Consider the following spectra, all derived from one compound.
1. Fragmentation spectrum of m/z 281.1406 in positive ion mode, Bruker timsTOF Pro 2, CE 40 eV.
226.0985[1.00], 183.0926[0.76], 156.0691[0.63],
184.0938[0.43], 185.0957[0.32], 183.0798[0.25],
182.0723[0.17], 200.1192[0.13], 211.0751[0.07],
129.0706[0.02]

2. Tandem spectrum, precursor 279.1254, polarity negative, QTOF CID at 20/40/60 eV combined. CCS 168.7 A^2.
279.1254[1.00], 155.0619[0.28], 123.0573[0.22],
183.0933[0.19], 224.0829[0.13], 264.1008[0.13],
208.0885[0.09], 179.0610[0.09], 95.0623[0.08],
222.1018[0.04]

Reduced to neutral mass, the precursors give 280.1333 from 281.1406 as [M+H]+; 280.1327 from 279.1254 as [M-H]-.
Question: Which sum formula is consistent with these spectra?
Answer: C16H16N4O
Question: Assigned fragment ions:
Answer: from the [M+H]+ precursor, 226.0985 C13H12N3O+; 200.1192 C12H14N3+; 183.0926 C12H11N2+; 182.0723 C11H8N3+; 156.0691 C10H8N2+
Question: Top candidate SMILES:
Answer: c1ncncc1-c1ccc(C(C)NC(=O)NCC#C)cc1
Question: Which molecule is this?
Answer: 3-(prop-2-yn-1-yl)-1-{1-[4-(pyrimidin-5-yl)phenyl]ethyl}urea
